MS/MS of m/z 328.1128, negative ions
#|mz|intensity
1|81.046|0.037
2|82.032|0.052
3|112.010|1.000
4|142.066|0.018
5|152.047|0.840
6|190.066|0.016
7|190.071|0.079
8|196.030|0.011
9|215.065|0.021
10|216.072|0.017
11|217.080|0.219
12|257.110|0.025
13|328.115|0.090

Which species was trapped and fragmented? [M-H]-
Candidate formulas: C17H19N3O2S (+0.8 ppm), C12H14F3N7O (-3.4 ppm), C18H20NO3P (+6.1 ppm), C11H24ClN3O4S (+7.5 ppm); 52 CHNOPSFCl formulas within 10 ppm
Which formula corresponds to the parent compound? C17H19N3O2S
RDBE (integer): 10
Compound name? (2R)-N-{4-methyl-5-[(4-methylphenyl)methyl]-1,3-thiazol-2-yl}-5-oxopyrrolidine-2-carboxamide
Which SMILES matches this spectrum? c1(C)ccc(Cc2sc(NC(=O)C3CCC(=O)N3)nc2C)cc1
MS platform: Bruker timsTOF Pro 2
CE: 40 eV
CCS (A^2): 189.5
